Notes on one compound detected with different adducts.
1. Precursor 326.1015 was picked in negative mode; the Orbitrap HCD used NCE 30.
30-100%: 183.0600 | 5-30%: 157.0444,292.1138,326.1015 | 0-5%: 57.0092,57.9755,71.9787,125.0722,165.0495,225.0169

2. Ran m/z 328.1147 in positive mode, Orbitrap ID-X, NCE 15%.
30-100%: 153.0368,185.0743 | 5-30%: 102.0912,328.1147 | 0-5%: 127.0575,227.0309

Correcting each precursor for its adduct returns 327.1088 from 326.1015 as [M-H]-; 327.1074 from 328.1147 as [M+H]+.
- what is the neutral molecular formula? C14H21N3O2S2
- Note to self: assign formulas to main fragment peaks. from the [M-H]- precursor, 183.0600 C8H11N2OS-; 157.0444 C6H9N2OS-
- Top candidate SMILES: CCc1c(C(=O)NNC(=S)NCC2CCCO2)csc1C
